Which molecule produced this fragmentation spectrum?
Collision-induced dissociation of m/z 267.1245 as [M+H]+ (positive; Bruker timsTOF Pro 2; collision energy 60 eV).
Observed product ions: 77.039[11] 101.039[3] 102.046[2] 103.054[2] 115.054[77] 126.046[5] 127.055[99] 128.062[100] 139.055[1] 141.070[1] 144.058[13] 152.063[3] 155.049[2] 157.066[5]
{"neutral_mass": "266.1168", "precursor_ion": "C15H15N4O+", "fragments": "128.062 C10H8+; 127.055 C10H7+; 126.046 C10H6+; 115.054 C9H7+; 77.039 C6H5+", "diagnostic_ions": "77.039 = phenyl", "formula": "C15H14N4O", "rdbe": "11", "groups": "benzene ring", "smiles": "n1nnn(C2CC2)c1COc1cccc2ccccc12"}
